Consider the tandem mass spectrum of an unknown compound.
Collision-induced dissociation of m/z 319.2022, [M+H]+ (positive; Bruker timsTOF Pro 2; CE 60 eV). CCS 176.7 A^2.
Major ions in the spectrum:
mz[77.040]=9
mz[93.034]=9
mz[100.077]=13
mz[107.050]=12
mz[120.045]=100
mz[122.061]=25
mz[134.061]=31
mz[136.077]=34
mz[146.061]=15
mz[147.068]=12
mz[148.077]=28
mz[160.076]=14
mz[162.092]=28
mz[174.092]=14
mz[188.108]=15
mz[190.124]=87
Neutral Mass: 318.1943
Precursor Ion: C18H27N2O3+
Diagnostic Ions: 100.077 = methylene-morpholinium
Formula: C18H26N2O3
Smiles: CC1CCCN(c2ccccc2OCC(=O)N2CCOCC2)C1
